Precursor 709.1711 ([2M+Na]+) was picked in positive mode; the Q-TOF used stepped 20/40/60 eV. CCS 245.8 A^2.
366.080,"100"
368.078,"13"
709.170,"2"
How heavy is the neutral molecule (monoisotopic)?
343.0912
Give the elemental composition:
C15H21NO4S2
